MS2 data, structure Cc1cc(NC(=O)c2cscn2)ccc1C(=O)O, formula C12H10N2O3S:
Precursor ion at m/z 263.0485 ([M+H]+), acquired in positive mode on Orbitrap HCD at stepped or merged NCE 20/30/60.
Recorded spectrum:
134.060 (int. 100) C8H8NO+,
129.995 (int. 98),
106.065 (int. 25) C7H8N+,
111.985 (int. 15) C4H2NOS+,
79.054 (int. 10) C6H7+,
245.038 (int. 7) C12H9N2O2S+,
263.048 (int. 6) C12H11N2O3S+,
79.021 (int. 5),
62.018 (int. 4),
46.995 (int. 3),
95.049 (int. 3) C6H7O+,
56.979 (int. 3),
61.010 (int. 3)
